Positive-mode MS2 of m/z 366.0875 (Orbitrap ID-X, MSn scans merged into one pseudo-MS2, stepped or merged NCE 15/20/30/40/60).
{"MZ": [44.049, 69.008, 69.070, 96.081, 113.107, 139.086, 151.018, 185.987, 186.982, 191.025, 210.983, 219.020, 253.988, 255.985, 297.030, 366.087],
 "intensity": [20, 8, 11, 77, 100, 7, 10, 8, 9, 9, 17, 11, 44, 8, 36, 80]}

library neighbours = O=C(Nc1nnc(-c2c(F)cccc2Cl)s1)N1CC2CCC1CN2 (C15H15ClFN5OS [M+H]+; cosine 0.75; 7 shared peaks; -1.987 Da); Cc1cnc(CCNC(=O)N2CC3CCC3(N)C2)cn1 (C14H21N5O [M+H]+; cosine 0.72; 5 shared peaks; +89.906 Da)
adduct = [M+H]+
formula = C16H17Cl2N5O
rdbe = 10
smiles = O=C(NCCN1CC=CC1)Nc1ccn(-c2ccc(Cl)cc2Cl)n1
